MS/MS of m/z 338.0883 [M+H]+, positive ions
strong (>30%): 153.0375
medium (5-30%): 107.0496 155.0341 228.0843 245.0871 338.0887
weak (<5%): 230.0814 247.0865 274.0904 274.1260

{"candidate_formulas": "C8H21ClFN5O2S2 (+0.3 ppm), C16H19NO3S2 (+1.2 ppm), C18H18Cl2FN (+2.9 ppm), C13H17F2NO5S (+4.4 ppm); 80 CHNOPSFCl formulas within 10 ppm", "formula": "C16H19NO3S2", "fragments": "245.0871 C14H15NOS+, 228.0843 C14H14NS+, 153.0375 C8H9OS+", "smiles": "CCS(=O)(=O)c1ccccc1NCc1ccc(S(C)=O)cc1", "instrument": "Bruker timsTOF Pro 2", "collision_energy": "20 eV", "ccs": "165.1"}
